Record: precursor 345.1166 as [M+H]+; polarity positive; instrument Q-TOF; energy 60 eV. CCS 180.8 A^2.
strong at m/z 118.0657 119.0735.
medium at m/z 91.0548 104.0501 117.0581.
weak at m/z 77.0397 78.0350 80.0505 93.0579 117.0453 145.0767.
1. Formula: C17H14F2N4O2
2. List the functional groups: pyridine
3. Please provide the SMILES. FC(F)COc1ncccc1-c1noc(-c2ccnc(C3CC3)c2)n1
